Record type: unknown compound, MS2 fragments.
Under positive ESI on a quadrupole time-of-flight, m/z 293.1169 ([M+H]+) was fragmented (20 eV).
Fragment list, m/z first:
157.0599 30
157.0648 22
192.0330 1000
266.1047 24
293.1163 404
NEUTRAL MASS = 292.1091
PRECURSOR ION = C14H18ClN4O+
FORMULA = C14H17ClN4O
RDBE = 8
GROUPS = alcohol; tertiary amine; benzene ring; aryl chloride
SMILES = OCCC1CN(Cc2ccc(Cl)cc2-n2cncn2)C1
